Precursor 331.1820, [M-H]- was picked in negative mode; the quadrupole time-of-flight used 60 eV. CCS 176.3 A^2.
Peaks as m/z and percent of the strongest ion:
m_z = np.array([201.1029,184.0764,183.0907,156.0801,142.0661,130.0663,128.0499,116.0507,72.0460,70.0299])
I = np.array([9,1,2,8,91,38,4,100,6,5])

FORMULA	C22H24N2O
SMILES	O=C(CCCc1c[nH]c2ccccc12)NC1CCCc2ccccc21
